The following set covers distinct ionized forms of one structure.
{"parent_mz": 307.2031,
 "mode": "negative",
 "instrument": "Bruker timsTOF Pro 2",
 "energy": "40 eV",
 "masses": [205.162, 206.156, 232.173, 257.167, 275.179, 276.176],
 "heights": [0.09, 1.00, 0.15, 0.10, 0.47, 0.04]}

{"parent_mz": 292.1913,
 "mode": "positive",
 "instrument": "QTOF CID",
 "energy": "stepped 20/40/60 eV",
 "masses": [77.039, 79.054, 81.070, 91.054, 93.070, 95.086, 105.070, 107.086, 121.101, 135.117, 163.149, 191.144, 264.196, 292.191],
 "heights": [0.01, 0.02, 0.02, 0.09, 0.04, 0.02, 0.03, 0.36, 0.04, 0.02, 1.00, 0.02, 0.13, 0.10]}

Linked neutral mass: 308.2104 from 307.2031 as [M-H]-, 308.2106 from 292.1913 as [M+H-NH3]+
Q: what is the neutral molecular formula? C17H28N2O3. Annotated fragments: from the [M+H-NH3]+ precursor, 264.196 C16H26NO2+; 163.149 C12H19+; 121.101 C9H13+; 107.086 C8H11+. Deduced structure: COCC(NC(=O)C12CC3CC(C)(CC(C)(C3)C1)C2)C(N)=O.
